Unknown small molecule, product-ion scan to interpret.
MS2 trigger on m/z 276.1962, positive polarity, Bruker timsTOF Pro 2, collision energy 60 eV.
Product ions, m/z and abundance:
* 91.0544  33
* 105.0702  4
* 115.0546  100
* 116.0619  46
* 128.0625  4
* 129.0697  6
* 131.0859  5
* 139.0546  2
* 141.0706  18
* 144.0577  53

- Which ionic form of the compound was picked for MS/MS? [M+H]+
- What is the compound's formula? C17H25NO2
- Can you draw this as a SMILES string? Cc1ccccc1C1CC1C(=O)NC(CO)CC(C)C
